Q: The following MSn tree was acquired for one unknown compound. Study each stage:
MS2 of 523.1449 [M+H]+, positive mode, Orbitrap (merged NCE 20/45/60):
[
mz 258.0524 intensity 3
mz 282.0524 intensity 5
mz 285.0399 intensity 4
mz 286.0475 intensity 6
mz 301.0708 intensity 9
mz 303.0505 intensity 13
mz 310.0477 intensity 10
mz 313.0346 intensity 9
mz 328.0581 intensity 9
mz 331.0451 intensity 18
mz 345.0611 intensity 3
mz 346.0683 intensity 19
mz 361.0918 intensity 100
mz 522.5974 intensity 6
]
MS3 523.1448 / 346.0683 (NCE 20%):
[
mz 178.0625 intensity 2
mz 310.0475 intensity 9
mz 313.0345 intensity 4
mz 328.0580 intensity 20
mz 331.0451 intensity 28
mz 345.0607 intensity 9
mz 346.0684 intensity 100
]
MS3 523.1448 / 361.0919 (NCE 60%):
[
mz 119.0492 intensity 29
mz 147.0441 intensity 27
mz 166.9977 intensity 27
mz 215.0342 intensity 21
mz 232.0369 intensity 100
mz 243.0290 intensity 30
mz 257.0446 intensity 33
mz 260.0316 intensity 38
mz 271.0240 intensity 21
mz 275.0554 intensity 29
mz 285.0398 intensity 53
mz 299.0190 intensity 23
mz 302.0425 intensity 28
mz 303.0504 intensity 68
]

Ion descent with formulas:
C24H27O13+, minus C7H13O5 gives C17H14O8+
C24H27O13+, minus C6H10O5 gives C18H17O8+
FORMULA: C24H26O13
CLASS: Isoflavonoid O-glycosides
SMILES: COc1cc(OC)c(-c2coc3cc(OC4OC(CO)C(O)C(O)C4O)c(OC)c(O)c3c2=O)cc1O
